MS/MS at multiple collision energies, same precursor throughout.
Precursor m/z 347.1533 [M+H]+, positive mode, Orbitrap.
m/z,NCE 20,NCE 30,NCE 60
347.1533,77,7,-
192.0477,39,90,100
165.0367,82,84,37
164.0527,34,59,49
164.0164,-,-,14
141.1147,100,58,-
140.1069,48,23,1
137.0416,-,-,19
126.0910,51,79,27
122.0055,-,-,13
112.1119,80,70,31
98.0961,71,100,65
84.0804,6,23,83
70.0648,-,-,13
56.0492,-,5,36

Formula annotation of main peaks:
141.1147 C8H15NO+, 140.1069 C8H14NO+, 126.0910 C7H12NO+, 112.1119 C7H14N+, 98.0961 C6H12N+, 84.0804 C5H10N+, 70.0648 C4H8N+, 56.0492 C3H6N+
Deduce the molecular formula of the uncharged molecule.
C17H22N4O2S
Structure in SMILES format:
CC1CCN(C(=O)Cn2nnc3sc4c(c3c2=O)CCCC4)CC1
